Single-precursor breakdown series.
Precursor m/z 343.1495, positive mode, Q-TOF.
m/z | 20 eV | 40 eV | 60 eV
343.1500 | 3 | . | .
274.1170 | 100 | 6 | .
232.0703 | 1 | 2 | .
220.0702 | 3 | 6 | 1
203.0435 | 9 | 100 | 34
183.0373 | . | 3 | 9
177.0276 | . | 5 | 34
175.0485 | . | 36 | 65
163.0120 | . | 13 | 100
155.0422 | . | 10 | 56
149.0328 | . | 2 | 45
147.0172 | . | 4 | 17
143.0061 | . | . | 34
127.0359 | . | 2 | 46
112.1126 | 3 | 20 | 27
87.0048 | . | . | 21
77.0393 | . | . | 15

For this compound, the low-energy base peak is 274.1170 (C12H15F3N3O+) and the high-energy base peak is 163.0120 (C5H2F3N2O+).
Ion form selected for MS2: [M+H]+. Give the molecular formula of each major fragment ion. 274.1170 C12H15F3N3O+, 203.0435 C8H6F3N2O+, 177.0276 C6H4F3N2O+, 175.0485 C7H6F3N2+, 163.0120 C5H2F3N2O+, 149.0328 C5H4F3N2+, 147.0172 C5H2F3N2+, 143.0061 C5HF2N2O+. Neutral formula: C14H17F3N6O. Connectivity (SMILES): CC(NC(=O)c1cc(C(F)(F)F)nn1C1CC1)C(C)n1cncn1. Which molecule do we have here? 1-cyclopropyl-N-[3-(1H-1,2,4-triazol-1-yl)butan-2-yl]-3-(trifluoromethyl)-1H-pyrazole-5-carboxamide.
